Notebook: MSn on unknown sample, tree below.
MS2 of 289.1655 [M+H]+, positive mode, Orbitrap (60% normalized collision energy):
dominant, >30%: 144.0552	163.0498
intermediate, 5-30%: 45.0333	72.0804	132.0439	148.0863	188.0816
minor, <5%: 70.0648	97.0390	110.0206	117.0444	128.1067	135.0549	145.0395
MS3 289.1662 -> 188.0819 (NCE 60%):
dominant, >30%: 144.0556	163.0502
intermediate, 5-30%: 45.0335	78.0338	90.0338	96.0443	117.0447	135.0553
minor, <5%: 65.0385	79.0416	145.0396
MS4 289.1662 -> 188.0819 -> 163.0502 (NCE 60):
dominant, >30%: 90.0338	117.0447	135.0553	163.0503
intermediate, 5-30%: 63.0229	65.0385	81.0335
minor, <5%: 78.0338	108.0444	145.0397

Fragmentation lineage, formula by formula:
C15H21N4O2+ -(C5H11NO)-> C10H10N3O+
formula	C15H20N4O2
smiles	CC1COCCN1CCNC(=O)c1cn2ccccc2n1
